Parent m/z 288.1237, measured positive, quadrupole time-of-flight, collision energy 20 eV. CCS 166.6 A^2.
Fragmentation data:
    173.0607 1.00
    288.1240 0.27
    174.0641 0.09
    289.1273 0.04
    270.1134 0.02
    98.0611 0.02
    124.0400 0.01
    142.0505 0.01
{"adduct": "[M+H]+", "fragments": "173.0607 C11H9O2+", "formula": "C16H17NO4", "rdbe": "9", "smiles": "Cc1c(C(=O)N2CCC(C(=O)O)C2)oc2c(C)cccc12"}
